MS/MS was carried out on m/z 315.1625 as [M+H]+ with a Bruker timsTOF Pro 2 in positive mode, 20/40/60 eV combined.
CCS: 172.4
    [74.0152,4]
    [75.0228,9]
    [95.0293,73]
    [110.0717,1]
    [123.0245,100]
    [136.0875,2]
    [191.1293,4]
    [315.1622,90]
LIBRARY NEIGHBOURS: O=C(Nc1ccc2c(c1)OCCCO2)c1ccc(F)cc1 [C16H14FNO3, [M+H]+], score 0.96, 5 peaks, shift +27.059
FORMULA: C17H19FN4O
FRAGMENTS: 123.0245 C7H4FO+, 95.0293 C6H4F+, 75.0228 C6H3+
SMILES: O=C(c1cccc(F)c1)N1CCC(c2n[nH]c(C3CC3)n2)CC1
NAME: 4-(5-cyclopropyl-1H-1,2,4-triazol-3-yl)-1-(3-fluorobenzoyl)piperidine
